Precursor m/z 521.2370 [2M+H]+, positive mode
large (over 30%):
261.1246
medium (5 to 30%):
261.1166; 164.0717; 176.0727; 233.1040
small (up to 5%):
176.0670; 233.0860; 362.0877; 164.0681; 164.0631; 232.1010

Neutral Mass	260.1161
Formula	C14H16N2O3
Fragments	261.1246 C14H17N2O3+; 164.0717 C9H10NO2+
Smiles	O=C(NCc1ccc(N2CCOC2=O)cc1)C1CC1
Name	N-{[4-(2-oxo-1,3-oxazolidin-3-yl)phenyl]methyl}cyclopropanecarboxamide
Instrument	Bruker timsTOF Pro 2
Collision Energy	20 eV
Ccs	213.6
